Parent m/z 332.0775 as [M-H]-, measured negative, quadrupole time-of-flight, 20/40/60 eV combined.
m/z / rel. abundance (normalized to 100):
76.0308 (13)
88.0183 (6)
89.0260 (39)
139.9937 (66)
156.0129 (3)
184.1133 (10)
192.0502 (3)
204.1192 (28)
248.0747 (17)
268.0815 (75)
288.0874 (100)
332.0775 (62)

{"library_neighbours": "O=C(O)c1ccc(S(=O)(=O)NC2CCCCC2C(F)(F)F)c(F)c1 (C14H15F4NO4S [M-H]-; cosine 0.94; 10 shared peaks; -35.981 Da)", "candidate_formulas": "C14H17F2NO4S (+0.4 ppm), C10H24NO5PS2 (+4.3 ppm), C13H20Cl2F3NO (-7.9 ppm); 72 CHNOPSFCl formulas within 10 ppm", "formula": "C14H17F2NO4S", "fragments": "288.0874 C13H16F2NO2S-, 268.0815 C13H15FNO2S-, 248.0747 C13H14NO2S-, 156.0129 C6H6NO2S-, 139.9937 C6H4O2S-, 76.0308 C6H4-", "neutral_losses": "CO2 (carbon dioxide) to 288.0874", "groups": "carboxylic acid, sulfonamide, benzene ring, aryl fluoride", "smiles": "O=C(O)c1ccc(S(=O)(=O)NCC2CCCC(F)C2)c(F)c1"}
